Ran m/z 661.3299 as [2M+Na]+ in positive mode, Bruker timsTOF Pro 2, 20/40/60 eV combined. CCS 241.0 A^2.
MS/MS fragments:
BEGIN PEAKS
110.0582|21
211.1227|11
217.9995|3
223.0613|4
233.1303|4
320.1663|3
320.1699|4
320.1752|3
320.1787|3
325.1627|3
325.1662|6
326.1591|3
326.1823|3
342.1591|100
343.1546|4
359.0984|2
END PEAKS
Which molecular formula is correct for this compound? C17H22FN3O2
What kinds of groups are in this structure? amide; tertiary amine; benzene ring; aryl fluoride
Putative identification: 2-{[(3,5-dimethyl-1,2-oxazol-4-yl)methyl](methyl)amino}-N-(5-fluoro-2-methylphenyl)propanamide
Please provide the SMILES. Cc1ccc(F)cc1NC(=O)C(C)N(C)Cc1c(C)noc1C
